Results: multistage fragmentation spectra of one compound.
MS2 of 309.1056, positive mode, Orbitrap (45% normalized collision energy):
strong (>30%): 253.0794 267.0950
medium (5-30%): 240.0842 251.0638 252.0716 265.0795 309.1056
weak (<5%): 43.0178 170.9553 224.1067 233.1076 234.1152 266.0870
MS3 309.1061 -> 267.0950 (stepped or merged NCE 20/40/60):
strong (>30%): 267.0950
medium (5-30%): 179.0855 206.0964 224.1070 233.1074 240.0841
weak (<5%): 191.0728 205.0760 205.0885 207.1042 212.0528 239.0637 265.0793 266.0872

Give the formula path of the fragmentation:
C18H17N2OS+ -(C2H2O)-> C16H15N2S+
Question: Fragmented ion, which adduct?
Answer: [M+H]+
Question: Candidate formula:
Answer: C18H16N2OS
Question: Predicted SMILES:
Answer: CC(=O)CSc1nc2c(c(-c3ccccc3)c1C#N)CCC2
